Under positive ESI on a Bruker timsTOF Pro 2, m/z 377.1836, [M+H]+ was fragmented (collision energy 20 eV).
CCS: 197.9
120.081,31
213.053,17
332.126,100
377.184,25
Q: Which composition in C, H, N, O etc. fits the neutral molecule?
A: C21H23F3N2O
Q: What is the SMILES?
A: CN(C)C(CNC(=O)C1CC1c1ccc(C(F)(F)F)cc1)c1ccccc1
